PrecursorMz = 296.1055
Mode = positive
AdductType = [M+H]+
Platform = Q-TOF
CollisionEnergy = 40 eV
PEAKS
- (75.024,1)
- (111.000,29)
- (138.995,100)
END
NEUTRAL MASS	295.0975
CANDIDATE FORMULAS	C15H18ClNO3 (+2.4 ppm), C13H15ClFN5 (-6.0 ppm), C9H13N9OS (+6.3 ppm), C10H18FN3O4S (-6.7 ppm); 36 CHNOPSFCl formulas within 10 ppm
FORMULA	C15H18ClNO3
FRAGMENTS	138.995 C7H4ClO+, 111.000 C6H4Cl+
SMILES	O=C(O)CCC1CCCN(C(=O)c2ccc(Cl)cc2)C1
